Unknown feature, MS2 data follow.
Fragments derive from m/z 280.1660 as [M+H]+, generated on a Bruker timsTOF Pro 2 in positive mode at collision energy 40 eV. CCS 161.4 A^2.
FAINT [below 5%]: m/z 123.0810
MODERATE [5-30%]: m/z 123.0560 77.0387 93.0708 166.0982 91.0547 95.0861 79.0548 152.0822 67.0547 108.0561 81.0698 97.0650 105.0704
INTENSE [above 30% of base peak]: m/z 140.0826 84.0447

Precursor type [M+H]+; M(neutral) = 280.1660 - 1.0073 = 279.1587 Da.
With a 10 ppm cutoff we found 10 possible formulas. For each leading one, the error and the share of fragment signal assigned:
C14H21N3O3 +1.5 ppm, 100%
C12H26NO4P -4.4 ppm, 72%
C12H18FN7 -7.3 ppm, 100%
The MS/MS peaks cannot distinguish C14H21N3O3 from C12H18FN7. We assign C14H21N3O3 (+1.5 ppm error, RDBE 6).
Key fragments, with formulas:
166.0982 C8H12N3O+, loss of C6H10O2
140.0826 C6H10N3O+, loss of C8H12O2
123.0560 C6H7N2O+, loss of C8H15NO2
93.0708 C7H9+, loss of C7H13N3O3
91.0547 C7H7+, loss of C7H15N3O3
84.0447 C4H6NO+, loss of C10H16N2O2
77.0387 C6H5+, loss of C8H17N3O3
Cleavage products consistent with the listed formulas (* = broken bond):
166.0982 *CC(*)Nc1nc(C)cc(OC)n1
140.0826 *Nc1nc(C)cc(OC)n1
123.0560 *c1nc(C)cc(OC)n1
The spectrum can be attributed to rac-(1R,3R)-3-[(4-methoxy-6-methylpyrimidin-2-yl)amino]-7-oxaspiro[3.5]nonan-1-ol, C14H21N3O3, COc1cc(C)nc(NC2CC(O)C23CCOCC3)n1.
